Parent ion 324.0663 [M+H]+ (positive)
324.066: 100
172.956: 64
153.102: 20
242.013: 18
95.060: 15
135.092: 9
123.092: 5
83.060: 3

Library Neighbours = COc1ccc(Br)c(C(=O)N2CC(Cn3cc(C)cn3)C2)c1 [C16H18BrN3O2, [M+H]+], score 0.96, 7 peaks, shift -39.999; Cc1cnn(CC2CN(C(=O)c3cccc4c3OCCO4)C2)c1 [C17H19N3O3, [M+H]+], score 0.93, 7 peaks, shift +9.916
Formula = C15H15Cl2N3O
Smiles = Cc1cnn(CC2CN(C(=O)c3cc(Cl)cc(Cl)c3)C2)c1
Instrument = Orbitrap ID-X
Collision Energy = NCE 20/45/60 merged
